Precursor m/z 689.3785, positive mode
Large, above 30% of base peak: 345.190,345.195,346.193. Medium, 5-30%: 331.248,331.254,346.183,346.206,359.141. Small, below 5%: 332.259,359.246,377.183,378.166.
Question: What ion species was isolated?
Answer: [2M+H]+
Question: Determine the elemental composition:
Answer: C18H24N4O3
Question: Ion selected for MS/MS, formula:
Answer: C36H49N8O6+
Question: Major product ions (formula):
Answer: 345.190 C18H25N4O3+
Question: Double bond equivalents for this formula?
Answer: 9
Question: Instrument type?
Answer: Bruker timsTOF Pro 2
Question: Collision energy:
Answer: 20 eV
Question: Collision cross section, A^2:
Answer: 251.9
